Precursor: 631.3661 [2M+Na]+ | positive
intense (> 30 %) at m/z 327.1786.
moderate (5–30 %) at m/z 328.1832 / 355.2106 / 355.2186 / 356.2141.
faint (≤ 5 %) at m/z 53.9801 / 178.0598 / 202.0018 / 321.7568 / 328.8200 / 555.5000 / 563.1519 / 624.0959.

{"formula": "C16H24N4O2", "smiles": "O=C(CN1CCC(O)CC1)N1CCN(c2ccccn2)CC1", "instrument": "Bruker timsTOF Pro 2", "collision_energy": "40 eV"}
